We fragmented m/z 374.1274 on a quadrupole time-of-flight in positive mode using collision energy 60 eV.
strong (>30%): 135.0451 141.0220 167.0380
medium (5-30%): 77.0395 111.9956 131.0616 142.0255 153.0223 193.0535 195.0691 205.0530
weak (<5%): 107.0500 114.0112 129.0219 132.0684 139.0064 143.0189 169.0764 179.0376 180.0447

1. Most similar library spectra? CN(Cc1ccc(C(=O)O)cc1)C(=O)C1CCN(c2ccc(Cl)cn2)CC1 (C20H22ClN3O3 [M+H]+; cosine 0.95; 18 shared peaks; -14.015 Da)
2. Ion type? [M+H]+
3. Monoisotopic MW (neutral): 373.1193
4. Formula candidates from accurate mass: C19H20ClN3O3 (+2.2 ppm), C16H24ClN3O3S (-6.9 ppm), C20H15N5O3 (+7.1 ppm); 104 CHNOPSFCl formulas within 10 ppm
5. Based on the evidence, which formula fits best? C19H20ClN3O3
6. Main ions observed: 167.0380 C8H8ClN2+, 141.0220 C6H6ClN2+, 135.0451 C8H7O2+
7. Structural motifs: carboxylic acid, amide, benzene ring, pyridine, piperidine, aryl chloride
8. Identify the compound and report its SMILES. O=C(O)c1cccc(CNC(=O)C2CCN(c3ccc(Cl)cn3)CC2)c1
